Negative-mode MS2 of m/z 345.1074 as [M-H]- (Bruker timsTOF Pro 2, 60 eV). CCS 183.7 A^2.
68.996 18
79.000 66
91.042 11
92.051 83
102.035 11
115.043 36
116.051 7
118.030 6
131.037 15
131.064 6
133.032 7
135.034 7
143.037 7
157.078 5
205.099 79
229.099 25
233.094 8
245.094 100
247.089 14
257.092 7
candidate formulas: C15H17F3N2O4 (+1.8 ppm), C10H21ClF2N6OS (-2.1 ppm), C18H16F6 (-2.7 ppm), C23H16F2O (-6.5 ppm); 89 CHNOPSFCl formulas within 10 ppm
formula: C15H17F3N2O4
smiles: O=C(COCC(F)(F)F)Nc1ccc(C(=O)N2CCOCC2)cc1
